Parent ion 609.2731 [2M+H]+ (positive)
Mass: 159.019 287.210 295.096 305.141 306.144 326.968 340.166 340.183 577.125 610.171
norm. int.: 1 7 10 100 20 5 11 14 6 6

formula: C18H16N4O
instrument: Bruker timsTOF Pro 2
collision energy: 20 eV
ccs: 233.9
